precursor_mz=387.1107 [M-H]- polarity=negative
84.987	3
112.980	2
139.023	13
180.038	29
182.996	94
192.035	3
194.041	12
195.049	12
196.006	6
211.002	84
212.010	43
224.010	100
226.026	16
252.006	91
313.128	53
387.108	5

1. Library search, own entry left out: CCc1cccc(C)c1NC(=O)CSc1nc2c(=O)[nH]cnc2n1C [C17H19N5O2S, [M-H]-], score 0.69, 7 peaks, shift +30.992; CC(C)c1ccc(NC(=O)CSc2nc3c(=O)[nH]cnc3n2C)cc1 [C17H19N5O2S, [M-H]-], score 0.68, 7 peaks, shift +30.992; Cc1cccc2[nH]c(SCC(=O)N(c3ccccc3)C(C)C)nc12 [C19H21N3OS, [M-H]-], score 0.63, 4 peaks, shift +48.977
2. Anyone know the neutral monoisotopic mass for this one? 388.1169
3. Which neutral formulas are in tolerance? C12H22ClF5N2O4 (-2.2 ppm), C19H18F2N4OS (+2.7 ppm), C12H15F3N10S (+6.6 ppm); 158 CHNOPSFCl formulas within 10 ppm
4. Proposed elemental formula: C19H18F2N4OS
5. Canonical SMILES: O=C(CSc1n[nH]c(-c2cc(F)cc(F)c2)n1)NCCCc1ccccc1
6. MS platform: Bruker timsTOF Pro 2
7. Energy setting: 40 eV
8. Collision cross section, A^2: 189.0
